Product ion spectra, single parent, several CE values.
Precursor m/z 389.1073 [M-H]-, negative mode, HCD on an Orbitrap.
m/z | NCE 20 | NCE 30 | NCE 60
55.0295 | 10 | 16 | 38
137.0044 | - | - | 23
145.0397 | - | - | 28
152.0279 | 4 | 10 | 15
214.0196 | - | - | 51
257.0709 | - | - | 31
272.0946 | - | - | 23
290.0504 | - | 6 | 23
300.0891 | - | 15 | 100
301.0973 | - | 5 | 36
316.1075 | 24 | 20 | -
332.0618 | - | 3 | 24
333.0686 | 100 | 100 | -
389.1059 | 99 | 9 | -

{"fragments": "145.0397 C8H5N2O-", "formula": "C21H18N4O2S", "smiles": "CNc1nc(C)c(-c2nc3ccccc3c(=O)n2-c2ccc(C(C)=O)cc2)s1", "name": "3-(4-acetylphenyl)-2-[4-methyl-2-(methylamino)-1,3-thiazol-5-yl]-4(3H)-quinazolinone"}
